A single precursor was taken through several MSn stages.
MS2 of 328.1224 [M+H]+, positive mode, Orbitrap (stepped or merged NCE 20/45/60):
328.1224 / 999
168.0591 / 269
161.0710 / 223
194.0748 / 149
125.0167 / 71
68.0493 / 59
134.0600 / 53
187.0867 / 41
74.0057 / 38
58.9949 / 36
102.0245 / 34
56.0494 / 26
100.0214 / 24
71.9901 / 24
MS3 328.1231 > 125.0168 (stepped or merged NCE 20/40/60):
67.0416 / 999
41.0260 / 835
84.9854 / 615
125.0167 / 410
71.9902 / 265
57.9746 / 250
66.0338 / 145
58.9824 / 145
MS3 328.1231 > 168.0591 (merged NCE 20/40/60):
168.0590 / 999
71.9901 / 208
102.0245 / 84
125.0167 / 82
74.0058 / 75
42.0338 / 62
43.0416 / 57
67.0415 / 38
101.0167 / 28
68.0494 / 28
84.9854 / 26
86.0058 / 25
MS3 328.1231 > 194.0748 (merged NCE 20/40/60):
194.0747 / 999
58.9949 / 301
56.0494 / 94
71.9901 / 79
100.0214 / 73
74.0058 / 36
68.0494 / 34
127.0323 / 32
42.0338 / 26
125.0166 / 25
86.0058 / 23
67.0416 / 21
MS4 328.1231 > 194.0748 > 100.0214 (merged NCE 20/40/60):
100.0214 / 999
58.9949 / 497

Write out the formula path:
C16H18N5OS+ -(C11H13N3O)-> C5H5N2S+
C16H18N5OS+ -(C9H8N2O)-> C7H10N3S+
C16H18N5OS+ -(C7H6N2O)-> C9H12N3S+
{"formula": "C16H17N5OS", "name": "2-[4-(5-cyclopropyl-1,3,4-thiadiazol-2-yl)piperazin-1-yl]-1,3-benzoxazole", "smiles": "N1(c2nc3ccccc3o2)CCN(c2nnc(C3CC3)s2)CC1"}
